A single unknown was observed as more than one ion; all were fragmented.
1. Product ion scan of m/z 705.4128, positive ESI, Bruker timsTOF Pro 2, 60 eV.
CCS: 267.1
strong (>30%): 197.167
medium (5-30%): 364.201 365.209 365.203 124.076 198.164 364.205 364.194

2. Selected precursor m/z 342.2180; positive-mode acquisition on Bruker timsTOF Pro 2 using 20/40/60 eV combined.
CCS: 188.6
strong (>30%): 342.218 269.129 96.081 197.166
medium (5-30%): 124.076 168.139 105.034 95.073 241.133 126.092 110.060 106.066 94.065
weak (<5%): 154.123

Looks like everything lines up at 341.2118 from 705.4128 as [2M+Na]+, 341.2107 from 342.2180 as [M+H]+ neutral.
Formula: C20H27N3O2
Fragments: from the [M+H]+ precursor, 269.129 C16H17N2O2+, 197.166 C11H21N2O+, 168.139 C10H18NO+, 124.076 C7H10NO+, 96.081 C6H10N+
Smiles: c1ccccc1-c1cc(CN2CCC(C(=O)N(CC)CC)CC2)no1
